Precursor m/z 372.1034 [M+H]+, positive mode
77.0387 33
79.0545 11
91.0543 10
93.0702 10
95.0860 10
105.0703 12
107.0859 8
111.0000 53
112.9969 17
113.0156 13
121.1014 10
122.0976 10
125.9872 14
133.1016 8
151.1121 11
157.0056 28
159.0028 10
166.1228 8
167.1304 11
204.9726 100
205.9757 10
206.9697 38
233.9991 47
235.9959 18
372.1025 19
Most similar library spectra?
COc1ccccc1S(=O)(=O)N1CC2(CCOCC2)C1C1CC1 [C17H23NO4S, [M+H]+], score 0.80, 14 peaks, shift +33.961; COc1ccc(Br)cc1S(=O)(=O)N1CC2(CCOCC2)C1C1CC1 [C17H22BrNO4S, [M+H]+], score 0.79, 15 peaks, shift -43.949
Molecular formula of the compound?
C17H22ClNO4S
Give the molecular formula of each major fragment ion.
233.9991 C8H9ClNO3S+, 204.9726 C7H6ClO3S+, 111.0000 C6H4Cl+
Any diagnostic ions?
77.0387 = phenyl
Deduced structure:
COc1cc(Cl)ccc1S(=O)(=O)N1CC2(CCOCC2)C1C1CC1
Instrument:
Bruker timsTOF Pro 2
Which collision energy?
stepped 20/40/60 eV
CCS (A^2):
180.7
